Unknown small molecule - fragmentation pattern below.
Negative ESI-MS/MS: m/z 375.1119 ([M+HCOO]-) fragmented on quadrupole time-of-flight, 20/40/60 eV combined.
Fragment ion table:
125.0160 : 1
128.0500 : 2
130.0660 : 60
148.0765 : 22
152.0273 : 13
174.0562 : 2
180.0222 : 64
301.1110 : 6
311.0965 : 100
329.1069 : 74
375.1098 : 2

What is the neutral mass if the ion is [M+HCOO]-? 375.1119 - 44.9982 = 330.1137 Da.
Elemental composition C18H19ClN2O2 (+0.6 ppm, RDBE 10), picked from 65 formulas within 10 ppm.
Annotated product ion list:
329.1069 C18H18ClN2O2-, loss of formic acid from the adduct (CH2O2)
311.0965 C18H16ClN2O-, loss of CH4O3
301.1110 C17H18ClN2O-, loss of C2H2O3
180.0222 C9H7ClNO-, loss of C10H13NO3
152.0273 C8H7ClN-, loss of C11H13NO4
148.0765 C9H10NO-, loss of C10H10ClNO3
130.0660 C9H8N-, loss of C10H12ClNO4
Explained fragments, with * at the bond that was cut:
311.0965 *C1Cc2ccccc2C1NC(=O)NCc1ccc(Cl)c(C)c1
301.1110 *Cc1ccccc1C(*)NC(=O)NCc1ccc(Cl)c(C)c1
180.0222 *C(=O)NCc1ccc(Cl)c(C)c1
152.0273 *NCc1ccc(Cl)c(C)c1
These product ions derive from Cc1cc(CNC(=O)NC2c3ccccc3CC2O)ccc1Cl, molecular formula C18H19ClN2O2.
